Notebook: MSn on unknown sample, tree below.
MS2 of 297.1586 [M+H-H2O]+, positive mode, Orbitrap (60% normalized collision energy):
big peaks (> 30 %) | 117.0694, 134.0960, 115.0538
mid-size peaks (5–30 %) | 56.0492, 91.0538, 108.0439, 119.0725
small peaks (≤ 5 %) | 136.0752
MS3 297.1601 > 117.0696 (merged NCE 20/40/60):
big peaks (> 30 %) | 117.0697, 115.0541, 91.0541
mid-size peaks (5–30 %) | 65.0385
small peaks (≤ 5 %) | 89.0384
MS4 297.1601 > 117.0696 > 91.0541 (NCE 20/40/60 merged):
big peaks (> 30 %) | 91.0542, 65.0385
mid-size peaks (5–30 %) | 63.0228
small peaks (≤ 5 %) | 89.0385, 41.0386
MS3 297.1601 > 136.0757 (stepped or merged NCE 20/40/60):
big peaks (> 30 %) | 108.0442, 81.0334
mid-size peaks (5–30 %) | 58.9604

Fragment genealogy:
C18H21N2O2+ -(C9H12N2O2)-> C9H9+ -(C2H2)-> C7H7+
C18H21N2O2+ -(C10H11NO)-> C8H10NO+
Q: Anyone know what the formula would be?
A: C18H22N2O3
Q: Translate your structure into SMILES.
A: CCOc1ccc(NC(=O)NCC(C)(O)c2ccccc2)cc1
